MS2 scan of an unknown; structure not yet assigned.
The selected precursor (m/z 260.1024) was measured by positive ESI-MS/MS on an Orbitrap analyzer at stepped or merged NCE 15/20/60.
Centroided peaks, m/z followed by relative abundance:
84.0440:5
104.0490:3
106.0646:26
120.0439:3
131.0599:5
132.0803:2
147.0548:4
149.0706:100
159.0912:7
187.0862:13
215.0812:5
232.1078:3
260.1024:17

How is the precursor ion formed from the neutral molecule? [M+H]+
Monoisotopic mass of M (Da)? 259.0957
Q: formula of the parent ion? C13H14N3O3+
Elemental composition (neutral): C13H13N3O3
Substructures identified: lactam, imide, aniline nitrogen, benzene ring
Compound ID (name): Lenalidomide
Any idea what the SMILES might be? Nc1cccc2c1CN(C1CCC(=O)NC1=O)C2=O
